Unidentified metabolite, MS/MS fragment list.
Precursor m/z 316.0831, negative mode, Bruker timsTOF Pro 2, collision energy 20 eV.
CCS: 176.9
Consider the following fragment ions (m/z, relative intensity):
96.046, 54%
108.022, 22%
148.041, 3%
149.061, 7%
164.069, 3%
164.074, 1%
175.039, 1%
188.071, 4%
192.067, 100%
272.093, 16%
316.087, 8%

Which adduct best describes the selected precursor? [M-H]-. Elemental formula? C16H15NO6. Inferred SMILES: CC1Oc2ccccc2OC1C(=O)NCc1ccc(C(=O)O)o1. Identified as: 5-{[(3-methyl-2,3-dihydro-1,4-benzodioxin-2-yl)formamido]methyl}furan-2-carboxylic acid.
